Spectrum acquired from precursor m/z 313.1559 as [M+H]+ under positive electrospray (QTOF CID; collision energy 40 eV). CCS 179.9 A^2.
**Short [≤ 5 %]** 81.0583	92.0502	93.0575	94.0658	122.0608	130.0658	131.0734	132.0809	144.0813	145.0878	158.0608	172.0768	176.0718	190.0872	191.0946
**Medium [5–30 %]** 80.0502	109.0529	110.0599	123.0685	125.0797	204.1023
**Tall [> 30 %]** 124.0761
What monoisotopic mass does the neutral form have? 312.1474
What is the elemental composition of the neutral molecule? C18H20N2O3
Peak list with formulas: 204.1023 C12H14NO2+, 131.0734 C9H9N+, 124.0761 C7H10NO+, 123.0685 C7H9NO+, 122.0608 C7H8NO+, 109.0529 C6H7NO+, 92.0502 C6H6N+, 80.0502 C5H6N+
Calculate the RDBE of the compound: 10
Elucidated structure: COC(=O)c1cccc2c1CCCN2Cc1cncc(OC)c1
